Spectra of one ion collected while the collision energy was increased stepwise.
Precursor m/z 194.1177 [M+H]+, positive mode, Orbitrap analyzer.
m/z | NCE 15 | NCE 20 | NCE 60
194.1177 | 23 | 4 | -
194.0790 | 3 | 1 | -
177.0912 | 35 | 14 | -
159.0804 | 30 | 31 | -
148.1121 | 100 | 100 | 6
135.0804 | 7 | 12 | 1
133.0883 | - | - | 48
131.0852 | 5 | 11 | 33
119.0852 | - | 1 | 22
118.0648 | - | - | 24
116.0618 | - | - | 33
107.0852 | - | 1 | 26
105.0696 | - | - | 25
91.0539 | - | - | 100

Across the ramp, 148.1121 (C10H14N+) is the base peak at the low end and 91.0539 (C7H7+) at the high end.
Which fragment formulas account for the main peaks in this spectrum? 177.0912 C11H13O2+, 159.0804 C11H11O+, 148.1121 C10H14N+, 135.0804 C9H11O+, 133.0883 C9H11N+, 131.0852 C10H11+, 119.0852 C9H11+, 118.0648 C8H8N+
What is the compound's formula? C11H15NO2
Top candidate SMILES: Cc1ccc(CC(N)C(=O)O)cc1C
